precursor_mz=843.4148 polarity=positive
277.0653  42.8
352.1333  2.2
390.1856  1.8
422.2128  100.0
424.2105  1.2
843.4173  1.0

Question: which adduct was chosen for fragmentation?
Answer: [2M+H]+
Question: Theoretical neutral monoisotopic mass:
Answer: 421.2035
Question: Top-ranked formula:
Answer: C21H31N3O4S
Question: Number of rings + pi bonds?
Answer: 8
Question: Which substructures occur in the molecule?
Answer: amide; sulfone; methoxy; benzene ring; imidazole
Question: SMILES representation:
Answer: CCC(CC)N(CCOC)C(=O)c1ccc2c(c1)nc(C)n2C1CCS(=O)(=O)C1
Question: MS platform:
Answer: Bruker timsTOF Pro 2
Question: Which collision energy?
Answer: 20/40/60 eV combined
Question: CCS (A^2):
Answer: 283.8
